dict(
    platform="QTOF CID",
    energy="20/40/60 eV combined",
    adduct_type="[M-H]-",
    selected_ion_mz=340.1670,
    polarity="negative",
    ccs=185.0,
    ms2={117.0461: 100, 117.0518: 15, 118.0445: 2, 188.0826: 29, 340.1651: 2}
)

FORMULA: C19H23N3O3
SMILES: COC(=O)C1C2CCC(C2)C1NC(=O)CCn1cnc2ccccc21
